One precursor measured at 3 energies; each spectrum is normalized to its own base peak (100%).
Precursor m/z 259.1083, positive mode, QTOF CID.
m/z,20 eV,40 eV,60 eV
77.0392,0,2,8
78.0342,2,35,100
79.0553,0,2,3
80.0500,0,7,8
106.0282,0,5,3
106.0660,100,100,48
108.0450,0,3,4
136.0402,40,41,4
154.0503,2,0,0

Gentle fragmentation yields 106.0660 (C7H8N+) as the main ion, while stronger fragmentation makes 78.0342 (C5H4N+) the main ion.
Q: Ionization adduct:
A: [M+H]+
Q: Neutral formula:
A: C14H14N2O3
Q: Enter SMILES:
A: COc1ncccc1C(=O)OC(C)c1ccccn1
